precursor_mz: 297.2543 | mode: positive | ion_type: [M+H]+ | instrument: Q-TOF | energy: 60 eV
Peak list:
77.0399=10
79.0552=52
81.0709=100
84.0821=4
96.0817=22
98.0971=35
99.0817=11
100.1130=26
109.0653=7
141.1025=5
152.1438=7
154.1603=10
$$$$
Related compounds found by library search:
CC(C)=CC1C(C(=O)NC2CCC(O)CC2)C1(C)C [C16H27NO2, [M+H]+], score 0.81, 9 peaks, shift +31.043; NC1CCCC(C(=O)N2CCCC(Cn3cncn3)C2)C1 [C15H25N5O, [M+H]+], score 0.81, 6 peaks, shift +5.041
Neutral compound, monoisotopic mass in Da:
296.2464
Formula:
C17H32N2O2
Main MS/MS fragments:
98.0971 C6H12N+, 81.0709 C6H9+, 79.0552 C6H7+
Compound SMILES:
CC(C)CN1CCCC(CNC(=O)C2(O)CCCCC2)C1
